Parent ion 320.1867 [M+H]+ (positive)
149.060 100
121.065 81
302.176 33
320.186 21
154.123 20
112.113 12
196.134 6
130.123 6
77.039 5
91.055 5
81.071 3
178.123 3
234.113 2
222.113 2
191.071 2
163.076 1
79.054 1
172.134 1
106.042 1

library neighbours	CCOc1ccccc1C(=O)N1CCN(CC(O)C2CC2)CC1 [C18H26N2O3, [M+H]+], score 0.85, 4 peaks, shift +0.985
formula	C18H25NO4
fragments	302.176 C18H24NO3+, 196.134 C11H18NO2+, 154.123 C9H16NO+, 149.060 C9H9O2+, 130.123 C7H16NO+, 121.065 C8H9O+, 112.113 C7H14N+, 77.039 C6H5+
diagnostic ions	91.055 = benzyl/tropylium, 77.039 = phenyl
rdbe	7
smiles	COc1ccc2c(c1)OCC2CC(=O)N(C)CC1CCCC1O
instrument	Bruker timsTOF Pro 2
collision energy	stepped 20/40/60 eV
